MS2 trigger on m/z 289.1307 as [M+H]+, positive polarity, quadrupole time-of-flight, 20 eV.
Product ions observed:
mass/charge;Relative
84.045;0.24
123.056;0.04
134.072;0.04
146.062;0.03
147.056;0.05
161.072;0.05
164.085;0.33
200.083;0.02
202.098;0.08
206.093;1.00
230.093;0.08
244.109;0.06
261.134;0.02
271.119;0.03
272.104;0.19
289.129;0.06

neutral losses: H3N (ammonia) to 272.104
formula: C14H16N4O3
groups: amide; primary amine; benzene ring
smiles: Cc1nc(COc2ccc(NC(=O)C3(N)CC3)cc2)no1
name: 1-amino-N-{4-[(5-methyl-1,2,4-oxadiazol-3-yl)methoxy]phenyl}cyclopropane-1-carboxamide
